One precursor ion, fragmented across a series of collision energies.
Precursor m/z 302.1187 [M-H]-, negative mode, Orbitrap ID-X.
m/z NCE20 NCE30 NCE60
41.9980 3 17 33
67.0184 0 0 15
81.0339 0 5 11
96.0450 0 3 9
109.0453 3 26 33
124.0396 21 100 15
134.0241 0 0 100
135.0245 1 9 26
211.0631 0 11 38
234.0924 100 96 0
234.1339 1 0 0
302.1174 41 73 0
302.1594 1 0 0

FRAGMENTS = 134.0241 C7H4NO2-, 124.0396 C6H6NO2-, 109.0453 C7H6F-, 81.0339 C5H5O-, 67.0184 C4H3O-, 41.9980 CNO-
FORMULA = C17H18FNO3
SMILES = Fc1ccc(CC(=O)NCC(O)(c2ccco2)C2CC2)cc1
